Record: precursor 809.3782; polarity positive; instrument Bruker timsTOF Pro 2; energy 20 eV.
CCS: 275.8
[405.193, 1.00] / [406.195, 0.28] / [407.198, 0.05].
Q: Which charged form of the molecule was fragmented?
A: [2M+H]+
Q: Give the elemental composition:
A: C23H24N4O3
Q: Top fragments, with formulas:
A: 405.193 C23H25N4O3+
